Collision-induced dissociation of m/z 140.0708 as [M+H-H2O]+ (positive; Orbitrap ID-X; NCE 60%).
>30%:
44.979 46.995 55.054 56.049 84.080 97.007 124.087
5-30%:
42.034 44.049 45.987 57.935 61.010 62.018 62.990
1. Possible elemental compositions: C7H11NO3 (+1.2 ppm)
2. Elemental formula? C7H11NO3
3. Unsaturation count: 3
